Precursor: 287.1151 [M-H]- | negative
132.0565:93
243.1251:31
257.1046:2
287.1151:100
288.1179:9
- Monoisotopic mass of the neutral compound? 288.1222
- Formulas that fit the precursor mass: C14H16N4O3 (+0.5 ppm), C9H16F4N4O2 (+5.0 ppm), C13H21ClN2O3 (-5.9 ppm), C10H22ClFN2O4 (-9.8 ppm); 30 CHNOPSFCl formulas within 10 ppm
- Elemental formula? C14H16N4O3
- Looking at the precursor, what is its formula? C14H15N4O3-
- Major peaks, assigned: 243.1251 C13H15N4O-, 132.0565 C7H6N3-
- Structure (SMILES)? Cc1nn2cccnc2c1C(=O)N1CCC(C)(C(=O)O)C1
- Instrument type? Bruker timsTOF Pro 2
- Collision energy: 20 eV
- Collision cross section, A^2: 182.3
